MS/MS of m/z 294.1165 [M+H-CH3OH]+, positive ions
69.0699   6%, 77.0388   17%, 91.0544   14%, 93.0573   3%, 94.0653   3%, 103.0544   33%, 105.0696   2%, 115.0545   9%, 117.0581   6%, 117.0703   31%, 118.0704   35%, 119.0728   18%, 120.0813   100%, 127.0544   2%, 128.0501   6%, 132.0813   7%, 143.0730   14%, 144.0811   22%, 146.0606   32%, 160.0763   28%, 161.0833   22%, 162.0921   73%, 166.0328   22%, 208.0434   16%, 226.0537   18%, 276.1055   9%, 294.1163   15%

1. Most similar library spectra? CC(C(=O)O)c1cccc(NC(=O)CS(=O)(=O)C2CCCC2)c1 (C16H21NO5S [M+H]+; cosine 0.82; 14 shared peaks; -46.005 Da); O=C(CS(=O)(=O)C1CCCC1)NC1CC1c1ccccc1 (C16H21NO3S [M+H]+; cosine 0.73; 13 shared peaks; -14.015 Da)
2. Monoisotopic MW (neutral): 325.1348
3. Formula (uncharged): C16H23NO4S
4. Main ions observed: 162.0921 C10H12NO+, 146.0606 C9H8NO+, 120.0813 C8H10N+, 117.0703 C9H9+, 103.0544 C8H7+
5. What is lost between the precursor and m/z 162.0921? C5H8O2S
6. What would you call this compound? 2-(cyclopentanesulfonyl)-N-[3-(1-methoxyethyl)phenyl]acetamide
7. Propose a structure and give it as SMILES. C(C(=O)Nc1cccc(C(C)OC)c1)S(=O)(=O)C1CCCC1
8. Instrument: Bruker timsTOF Pro 2
9. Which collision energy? 20/40/60 eV combined
10. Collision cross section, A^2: 166.3
